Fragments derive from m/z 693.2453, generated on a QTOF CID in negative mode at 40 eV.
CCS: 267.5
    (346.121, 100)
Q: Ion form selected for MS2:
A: [2M-H]-
Q: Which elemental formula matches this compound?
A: C20H17N3O3
Q: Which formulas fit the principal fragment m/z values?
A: 346.121 C20H16N3O3-
